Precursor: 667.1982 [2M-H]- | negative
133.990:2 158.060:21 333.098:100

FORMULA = C16H13F3N4O
INSTRUMENT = Bruker timsTOF Pro 2
COLLISION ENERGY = 40 eV
CCS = 248.0
